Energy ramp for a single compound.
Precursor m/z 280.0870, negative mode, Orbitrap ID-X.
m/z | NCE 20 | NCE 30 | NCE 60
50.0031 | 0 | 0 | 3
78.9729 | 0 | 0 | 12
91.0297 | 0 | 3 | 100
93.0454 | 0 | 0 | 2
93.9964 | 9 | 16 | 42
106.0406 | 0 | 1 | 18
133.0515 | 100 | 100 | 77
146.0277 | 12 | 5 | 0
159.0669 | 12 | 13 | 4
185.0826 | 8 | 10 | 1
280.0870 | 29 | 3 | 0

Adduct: [M-H]-
Fragments: 185.0826 C10H9N4-; 159.0669 C8H7N4-; 146.0277 C5H8NO2S-; 133.0515 C6H5N4-; 93.9964 CH4NO2S-; 78.9729 HNO2S-
Formula: C11H15N5O2S
Smiles: n1cnc2[nH]ccc2c1NC1CC(NS(C)(=O)=O)C1
